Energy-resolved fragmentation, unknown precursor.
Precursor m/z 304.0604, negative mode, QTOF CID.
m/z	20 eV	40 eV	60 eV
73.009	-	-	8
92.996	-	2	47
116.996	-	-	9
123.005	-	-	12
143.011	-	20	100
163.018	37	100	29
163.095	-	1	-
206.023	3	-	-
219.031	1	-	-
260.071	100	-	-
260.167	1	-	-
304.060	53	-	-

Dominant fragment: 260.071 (C12H10F4NO-) at low energy, 143.011 (C7H2F3-) at high energy.
Precursor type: [M-H]-. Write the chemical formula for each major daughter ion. 260.071 C12H10F4NO-; 163.018 C7H3F4-; 143.011 C7H2F3-; 123.005 C7HF2-. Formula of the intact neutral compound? C13H11F4NO3. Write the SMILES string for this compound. O=C(O)C1CCN(C(=O)c2cc(F)cc(C(F)(F)F)c2)C1.
